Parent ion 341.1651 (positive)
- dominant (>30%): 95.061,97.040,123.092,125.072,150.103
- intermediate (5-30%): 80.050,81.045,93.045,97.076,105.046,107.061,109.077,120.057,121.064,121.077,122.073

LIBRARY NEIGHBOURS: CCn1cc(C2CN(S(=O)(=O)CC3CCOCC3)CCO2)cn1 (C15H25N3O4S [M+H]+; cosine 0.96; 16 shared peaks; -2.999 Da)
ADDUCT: [M+H]+
CANDIDATE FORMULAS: C13H18F2N8O (+1.9 ppm), C15H24N4O3S (+2.7 ppm), C15H24F4N2S (-5.3 ppm), C17H25ClN2O3 (+7.2 ppm), C20H24N2OS (-9.1 ppm); 46 CHNOPSFCl formulas within 10 ppm
FORMULA: C15H24N4O3S
FRAGMENTS: 150.103 C8H12N3+, 125.072 C6H9N2O+, 123.092 C7H11N2+
GROUPS: nitrile, sulfonamide, morpholine, pyrazole
SMILES: c1(C2CN(S(=O)(=O)CCC(C)(C)C#N)CCO2)cnn(CC)c1
INSTRUMENT: Bruker timsTOF Pro 2
COLLISION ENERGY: 60 eV
CCS: 178.0
